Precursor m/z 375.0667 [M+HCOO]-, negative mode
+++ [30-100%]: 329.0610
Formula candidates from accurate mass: C16H12ClFN4O (+0.4 ppm), C9H20ClN4O3PS (+0.8 ppm), C14H19O5PS (-1.8 ppm), C14H8F2N6O2 (+2.5 ppm); 44 CHNOPSFCl formulas within 5 ppm. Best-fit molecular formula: C16H12ClFN4O. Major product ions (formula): 329.0610 C16H11ClFN4O-. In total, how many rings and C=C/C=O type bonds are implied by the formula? 12. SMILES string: c1cc(F)c(Cl)cc1CNC(=O)c1ccc(-n2cccn2)nc1. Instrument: Orbitrap ID-X. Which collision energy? NCE 15%.
